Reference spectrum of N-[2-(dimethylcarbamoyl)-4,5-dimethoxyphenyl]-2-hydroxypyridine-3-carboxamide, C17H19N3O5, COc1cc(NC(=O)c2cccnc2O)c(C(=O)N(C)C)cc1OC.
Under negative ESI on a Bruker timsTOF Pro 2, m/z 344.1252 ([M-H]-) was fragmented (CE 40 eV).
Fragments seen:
#Mass RelativeIntensity annotation
165.067 0.06
177.043 0.21 C9H7NO3-
193.062 1.00
207.077 0.06 C10H11N2O3-
208.085 0.12 C10H12N2O3-
286.084 0.03 C14H12N3O4-
314.079 0.54 C15H12N3O5-
329.102 0.05 C16H15N3O5-
CCS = 183.5
